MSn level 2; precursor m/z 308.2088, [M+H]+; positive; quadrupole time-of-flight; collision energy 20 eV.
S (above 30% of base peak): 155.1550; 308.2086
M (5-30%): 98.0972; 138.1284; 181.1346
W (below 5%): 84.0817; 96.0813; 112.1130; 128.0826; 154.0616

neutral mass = 307.2008
fragments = 181.1346 C10H17N2O+, 155.1550 C9H19N2+, 138.1284 C9H16N+, 98.0972 C6H12N+
formula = C15H25N5O2
groups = methoxy, tertiary amine, urea, piperidine, pyrazole
name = 1-[(1-cyclopropylpiperidin-2-yl)methyl]-3-(3-methoxy-1-methyl-1H-pyrazol-4-yl)urea
smiles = O=C(NCC1CCCCN1C1CC1)Nc1cn(C)nc1OC
